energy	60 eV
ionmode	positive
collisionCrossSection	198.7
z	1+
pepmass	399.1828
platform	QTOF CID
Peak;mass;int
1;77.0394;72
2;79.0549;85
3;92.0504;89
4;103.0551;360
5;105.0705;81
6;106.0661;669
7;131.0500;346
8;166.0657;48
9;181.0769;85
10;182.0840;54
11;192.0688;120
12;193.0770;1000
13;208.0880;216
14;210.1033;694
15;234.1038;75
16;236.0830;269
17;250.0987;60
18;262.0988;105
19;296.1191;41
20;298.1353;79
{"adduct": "[M+H]+", "formula": "C24H22N4O2", "smiles": "CC(=O)NC(CC(=O)Nc1cccc(-c2nc3ccccc3[nH]2)c1)c1ccccc1", "name": "N-[3-(1H-1,3-benzodiazol-2-yl)phenyl]-3-acetamido-3-phenylpropanamide"}
